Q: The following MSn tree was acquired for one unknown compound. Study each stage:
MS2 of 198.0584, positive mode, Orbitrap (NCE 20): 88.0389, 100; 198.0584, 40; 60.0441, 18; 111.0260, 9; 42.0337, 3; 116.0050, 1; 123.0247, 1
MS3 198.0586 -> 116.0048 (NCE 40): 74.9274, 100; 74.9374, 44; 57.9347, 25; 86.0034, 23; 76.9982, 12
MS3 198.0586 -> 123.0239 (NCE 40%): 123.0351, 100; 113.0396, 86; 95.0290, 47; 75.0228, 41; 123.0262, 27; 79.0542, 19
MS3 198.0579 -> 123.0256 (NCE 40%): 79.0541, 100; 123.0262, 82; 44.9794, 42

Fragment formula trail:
C9H12NO2S+ -(C2H5NO2)-> C7H7S+
Question: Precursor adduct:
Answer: [M+H]+
Question: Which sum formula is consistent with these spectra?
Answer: C9H11NO2S
Question: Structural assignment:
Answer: O=C(O)CN1CCc2sccc2C1
